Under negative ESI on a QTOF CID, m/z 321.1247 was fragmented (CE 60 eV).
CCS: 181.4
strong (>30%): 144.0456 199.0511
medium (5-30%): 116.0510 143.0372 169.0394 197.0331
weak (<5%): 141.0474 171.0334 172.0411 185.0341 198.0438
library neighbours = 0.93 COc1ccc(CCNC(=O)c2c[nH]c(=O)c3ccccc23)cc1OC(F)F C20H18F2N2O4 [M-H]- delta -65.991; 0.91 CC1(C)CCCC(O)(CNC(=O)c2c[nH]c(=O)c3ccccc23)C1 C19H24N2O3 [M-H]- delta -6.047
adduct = [M-H]-
formula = C19H18N2O3
precursor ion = C19H17N2O3-
fragments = 199.0511 C11H7N2O2-, 144.0456 C9H6NO-, 143.0372 C9H5NO-
smiles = COc1ccc(CCNC(=O)c2c[nH]c(=O)c3ccccc23)cc1
